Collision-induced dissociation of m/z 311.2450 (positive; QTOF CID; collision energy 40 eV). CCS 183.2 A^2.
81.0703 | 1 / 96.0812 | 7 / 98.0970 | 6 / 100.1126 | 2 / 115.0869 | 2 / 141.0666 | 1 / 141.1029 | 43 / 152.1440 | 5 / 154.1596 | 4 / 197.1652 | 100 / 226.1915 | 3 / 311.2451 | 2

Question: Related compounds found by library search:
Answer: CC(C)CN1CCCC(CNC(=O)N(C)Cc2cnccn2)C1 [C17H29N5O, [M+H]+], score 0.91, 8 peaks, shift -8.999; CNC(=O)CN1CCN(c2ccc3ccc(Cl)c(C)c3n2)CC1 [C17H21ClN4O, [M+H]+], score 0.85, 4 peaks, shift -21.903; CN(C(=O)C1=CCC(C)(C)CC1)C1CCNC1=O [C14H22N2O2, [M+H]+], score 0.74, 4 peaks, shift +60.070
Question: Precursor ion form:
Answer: [M+H]+
Question: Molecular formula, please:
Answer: C16H30N4O2
Question: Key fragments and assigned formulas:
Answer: 197.1652 C11H21N2O+; 141.1029 C7H13N2O+; 96.0812 C6H10N+
Question: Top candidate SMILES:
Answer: CCN1CN(C(=O)NCC2CCCN(CC(C)C)C2)CC1=O
